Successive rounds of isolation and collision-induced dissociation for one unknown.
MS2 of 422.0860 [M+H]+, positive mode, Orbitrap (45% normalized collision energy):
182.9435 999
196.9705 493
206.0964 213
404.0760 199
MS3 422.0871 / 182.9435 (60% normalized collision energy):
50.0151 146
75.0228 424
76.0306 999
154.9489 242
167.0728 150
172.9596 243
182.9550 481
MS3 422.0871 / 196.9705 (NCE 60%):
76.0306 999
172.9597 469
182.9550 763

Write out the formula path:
C22H21BrN3O+, minus C15H17N3 gives C7H4BrO+
C22H21BrN3O+, minus C15H15NO gives C7H6BrN2+
Elemental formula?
C22H20BrN3O
Which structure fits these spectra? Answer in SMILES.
c1cc2ccccc2c2c1C(NNC(=O)c1ccc(Br)cc1)=NC(C)(C)C2
